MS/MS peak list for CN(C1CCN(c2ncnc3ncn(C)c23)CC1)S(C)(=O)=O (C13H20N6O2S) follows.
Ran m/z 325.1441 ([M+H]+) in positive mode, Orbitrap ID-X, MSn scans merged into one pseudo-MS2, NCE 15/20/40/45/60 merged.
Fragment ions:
strong (>30%): 325.1439 [C13H21N6O2S+]
medium (5-30%): 84.0804 [C5H10N+] 134.0583 [C6H6N4+] 148.0614 [C6H6N5+] 162.0771 [C7H8N5+] 176.0929 [C8H10N5+] 217.1196 [C10H13N6+]
weak (<5%): 149.0692 [C6H7N5+]
